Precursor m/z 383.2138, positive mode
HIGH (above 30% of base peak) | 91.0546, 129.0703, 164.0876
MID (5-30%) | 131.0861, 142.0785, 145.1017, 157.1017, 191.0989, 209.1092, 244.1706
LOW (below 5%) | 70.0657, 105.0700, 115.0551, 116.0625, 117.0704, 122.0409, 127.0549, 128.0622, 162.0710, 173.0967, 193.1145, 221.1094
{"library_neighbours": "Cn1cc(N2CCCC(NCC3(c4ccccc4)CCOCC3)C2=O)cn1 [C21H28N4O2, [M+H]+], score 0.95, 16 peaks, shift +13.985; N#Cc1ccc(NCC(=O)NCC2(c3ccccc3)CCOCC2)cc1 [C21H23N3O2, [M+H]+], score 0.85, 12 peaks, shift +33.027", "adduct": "[M+H]+", "formula": "C23H27FN2O2", "precursor_ion": "C23H28FN2O2+", "fragments": "164.0876 C10H11FN+, 129.0703 C10H9+, 91.0546 C7H7+", "smiles": "O=C1C(NCC2(c3ccccc3)CCOCC2)CCCN1c1cccc(F)c1", "instrument": "Bruker timsTOF Pro 2", "collision_energy": "40 eV", "ccs": "197.3"}
